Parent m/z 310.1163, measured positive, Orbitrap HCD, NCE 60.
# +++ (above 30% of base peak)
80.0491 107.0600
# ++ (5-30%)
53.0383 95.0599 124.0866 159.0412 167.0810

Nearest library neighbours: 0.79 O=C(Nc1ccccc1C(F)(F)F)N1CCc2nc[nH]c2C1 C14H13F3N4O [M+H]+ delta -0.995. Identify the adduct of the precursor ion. [M+H]+. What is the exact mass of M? 309.1089. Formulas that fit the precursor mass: C10H20N3O6P (+0.2 ppm), C15H14F3N3O (+0.4 ppm), C14H25Cl2NS (+1.8 ppm), C13H19N5S2 (+2.7 ppm), C11H16N7O2P (-4.2 ppm); 20 CHNOPSFCl formulas within 5 ppm. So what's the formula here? C15H14F3N3O. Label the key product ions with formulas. 159.0412 C8H6F3+, 124.0866 C6H10N3+, 107.0600 C6H7N2+, 95.0599 C5H7N2+, 80.0491 C5H6N+. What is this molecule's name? 1-{1H,4H,5H,6H,7H-IMIDAZO[4,5-C]PYRIDIN-5-YL}-2-[3-(TRIFLUOROMETHYL)PHENYL]ETHAN-1-ONE. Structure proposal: O=C(Cc1cccc(C(F)(F)F)c1)N1CCc2nc[nH]c2C1.
